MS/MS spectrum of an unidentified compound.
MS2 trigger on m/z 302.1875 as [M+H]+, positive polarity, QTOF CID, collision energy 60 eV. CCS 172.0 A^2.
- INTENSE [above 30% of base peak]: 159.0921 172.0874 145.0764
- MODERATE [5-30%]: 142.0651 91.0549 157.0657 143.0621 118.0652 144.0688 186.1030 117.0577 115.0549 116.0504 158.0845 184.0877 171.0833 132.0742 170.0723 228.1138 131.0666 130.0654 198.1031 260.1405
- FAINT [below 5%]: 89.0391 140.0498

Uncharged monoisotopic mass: 301.1790. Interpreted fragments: 186.1030 C11H12N3+; 184.0877 C11H10N3+; 172.0874 C10H10N3+; 170.0723 C10H8N3+; 145.0764 C9H9N2+; 144.0688 C9H8N2+; 143.0621 C9H7N2+; 91.0549 C7H7+. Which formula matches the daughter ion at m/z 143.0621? C9H7N2+. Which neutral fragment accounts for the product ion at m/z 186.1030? C6H12O2. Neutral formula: C17H23N3O2. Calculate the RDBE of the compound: 8. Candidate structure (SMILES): Cc1ccc2ncnc(N3CCOC(COC(C)C)C3)c2c1.
